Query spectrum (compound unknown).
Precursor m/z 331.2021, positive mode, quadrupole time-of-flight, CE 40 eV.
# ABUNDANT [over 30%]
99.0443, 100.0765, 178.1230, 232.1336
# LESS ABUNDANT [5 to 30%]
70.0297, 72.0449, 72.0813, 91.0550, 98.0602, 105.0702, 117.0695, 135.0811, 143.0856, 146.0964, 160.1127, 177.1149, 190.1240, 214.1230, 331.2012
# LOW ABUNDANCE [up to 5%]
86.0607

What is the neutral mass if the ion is [M+H]+? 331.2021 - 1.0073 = 330.1948 Da.
Formula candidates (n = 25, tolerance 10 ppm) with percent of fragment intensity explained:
C19H26N2O3 +1.5 ppm, 100%
C13H27N6O2P +4.6 ppm, 96%
C12H23FN8O2 +6.1 ppm, 96%
C15H22N8O +9.6 ppm, 100%
The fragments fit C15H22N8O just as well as C19H26N2O3, but the true formula is C19H26N2O3 (+1.5 ppm, RDBE 8).
Sub-formulas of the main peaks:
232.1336 C14H18NO2+, loss of C5H9NO
178.1230 C11H16NO+, loss of C8H11NO2
177.1149 C11H15NO+, loss of C8H12NO2
160.1127 C11H14N+, loss of C8H13NO3
100.0765 C5H10NO+, loss of C14H17NO2; methylene-morpholinium
99.0443 C5H7O2+, loss of C14H20N2O
72.0813 C4H10N+, loss of C15H17NO3
So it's CC1(c2ccccc2)CN(C(=O)C2CN(C3CCOC3)C2)CCO1, which fits C19H26N2O3.
